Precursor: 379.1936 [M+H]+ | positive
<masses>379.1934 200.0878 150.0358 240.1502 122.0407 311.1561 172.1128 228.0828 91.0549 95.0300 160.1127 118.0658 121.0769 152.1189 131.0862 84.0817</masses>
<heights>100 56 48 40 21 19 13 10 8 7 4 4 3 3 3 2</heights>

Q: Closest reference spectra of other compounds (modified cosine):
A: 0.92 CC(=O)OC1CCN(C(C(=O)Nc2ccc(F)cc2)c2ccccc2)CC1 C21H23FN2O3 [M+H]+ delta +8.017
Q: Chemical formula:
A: C22H23FN4O
Q: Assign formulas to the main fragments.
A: 311.1561 C19H20FN2O+, 228.0828 C14H11FNO+, 200.0878 C13H11FN+, 150.0358 C8H5FNO+, 122.0407 C7H5FN+, 95.0300 C6H4F+
Q: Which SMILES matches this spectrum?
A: O=C(Nc1ccc(F)cc1)C(c1ccccc1)N1CCC(n2cccn2)CC1
Q: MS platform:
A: Bruker timsTOF Pro 2
Q: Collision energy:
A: stepped 20/40/60 eV
Q: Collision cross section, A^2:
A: 192.9
